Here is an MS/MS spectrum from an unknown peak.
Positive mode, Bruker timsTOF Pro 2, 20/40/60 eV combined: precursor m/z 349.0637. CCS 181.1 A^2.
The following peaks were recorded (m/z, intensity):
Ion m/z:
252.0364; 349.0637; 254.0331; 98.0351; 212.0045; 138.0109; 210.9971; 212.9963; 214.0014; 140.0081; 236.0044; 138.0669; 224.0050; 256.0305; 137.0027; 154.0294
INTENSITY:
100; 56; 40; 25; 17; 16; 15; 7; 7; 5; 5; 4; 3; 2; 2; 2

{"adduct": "[M+H]+", "neutral_mass": "348.0560", "formula": "C14H13ClN6OS", "smiles": "C=CCn1c(SCc2nc(=O)[nH][nH]2)nnc1-c1cccc(Cl)c1"}
